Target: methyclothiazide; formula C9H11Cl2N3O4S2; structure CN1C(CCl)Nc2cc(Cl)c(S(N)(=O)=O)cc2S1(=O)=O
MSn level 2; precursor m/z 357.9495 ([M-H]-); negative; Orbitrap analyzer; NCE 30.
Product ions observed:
158.072 / 29
189.974 / 14 C6H5ClNO2S-
194.048 / 61
208.018 / 20 C8H6N3O2S-
222.033 / 34 C9H8N3O2S-
258.010 / 76 C9H9ClN3O2S-
321.971 / 100 C9H9ClN3O4S2-
